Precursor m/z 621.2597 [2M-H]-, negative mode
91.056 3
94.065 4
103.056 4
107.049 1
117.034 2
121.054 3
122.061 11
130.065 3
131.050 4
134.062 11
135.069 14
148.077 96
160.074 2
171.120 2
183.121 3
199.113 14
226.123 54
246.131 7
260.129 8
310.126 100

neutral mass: 311.1333
formula: C16H19F2NO3
fragments: 310.126 C16H18F2NO3-, 226.123 C15H16NO-, 199.113 C14H15O-, 148.077 C9H10NO-, 135.069 C8H9NO-
rdbe: 7
smiles: CC1(C)C(CNC(=O)CCc2ccc(C(=O)O)cc2)C1(F)F
instrument: Bruker timsTOF Pro 2
collision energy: 60 eV
ccs: 239.3
